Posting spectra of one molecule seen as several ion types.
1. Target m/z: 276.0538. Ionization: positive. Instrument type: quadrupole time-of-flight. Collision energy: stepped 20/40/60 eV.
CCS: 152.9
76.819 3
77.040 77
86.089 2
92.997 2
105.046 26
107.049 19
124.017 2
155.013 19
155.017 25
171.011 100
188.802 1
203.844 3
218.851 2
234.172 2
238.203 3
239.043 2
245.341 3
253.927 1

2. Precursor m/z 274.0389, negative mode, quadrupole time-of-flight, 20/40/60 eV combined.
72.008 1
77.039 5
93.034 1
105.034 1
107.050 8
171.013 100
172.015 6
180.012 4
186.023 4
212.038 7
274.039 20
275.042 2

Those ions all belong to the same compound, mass 275.0465 from 276.0538 as [M+H]+; 275.0462 from 274.0389 as [M-H]-.
{"formula": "C10H13NO6S", "fragments": "from the [M+H]+ precursor, 171.011 C7H7O3S+, 155.017 C7H7O2S+, 107.049 C7H7O+, 77.040 C6H5+", "name": "(2R)-3-hydroxy-2-(2-methoxybenzenesulfonamido)propanoic acid", "smiles": "O=S(=O)(NC(CO)C(=O)O)c1ccccc1OC"}
